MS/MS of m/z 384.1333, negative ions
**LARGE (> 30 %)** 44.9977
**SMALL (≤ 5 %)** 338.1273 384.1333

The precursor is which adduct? [M+HCOO]-. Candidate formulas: C16H22ClN3O3 (+0.4 ppm), C14H24ClF2N3S (+1.0 ppm), C12H23FN3O5P (-2.5 ppm), C13H23ClFN3O4 (-3.0 ppm), C14H26FNO3S2 (+3.8 ppm); 24 CHNOPSFCl formulas within 5 ppm. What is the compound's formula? C16H22ClN3O3. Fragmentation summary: 338.1273 C16H21ClN3O3-. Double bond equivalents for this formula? 7. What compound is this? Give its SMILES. CCC(CO)NC(=O)NC1CCCN(c2ccccc2Cl)C1=O. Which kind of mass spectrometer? Orbitrap ID-X. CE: NCE 15/20/60 merged.
